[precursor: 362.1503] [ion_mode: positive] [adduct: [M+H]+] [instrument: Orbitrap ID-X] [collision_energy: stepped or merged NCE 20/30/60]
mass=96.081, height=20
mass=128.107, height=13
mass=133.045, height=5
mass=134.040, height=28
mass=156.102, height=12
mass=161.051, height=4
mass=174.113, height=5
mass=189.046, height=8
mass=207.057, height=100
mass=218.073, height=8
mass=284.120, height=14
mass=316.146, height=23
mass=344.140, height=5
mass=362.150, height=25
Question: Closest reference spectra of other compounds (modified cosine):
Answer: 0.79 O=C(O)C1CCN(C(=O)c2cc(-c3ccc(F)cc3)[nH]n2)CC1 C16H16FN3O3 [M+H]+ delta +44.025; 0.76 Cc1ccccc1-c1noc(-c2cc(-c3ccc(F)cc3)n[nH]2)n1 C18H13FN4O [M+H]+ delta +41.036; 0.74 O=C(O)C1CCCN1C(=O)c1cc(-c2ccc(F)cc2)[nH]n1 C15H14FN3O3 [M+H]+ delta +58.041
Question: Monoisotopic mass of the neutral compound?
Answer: 361.1438
Question: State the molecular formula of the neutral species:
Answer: C18H20FN3O4
Question: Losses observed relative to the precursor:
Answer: CH2O2 (formic acid (or H2O + CO)) to 316.146
Question: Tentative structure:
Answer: COCC1(C(=O)O)CCN(C(=O)c2cc(-c3ccc(F)cc3)n[nH]2)CC1
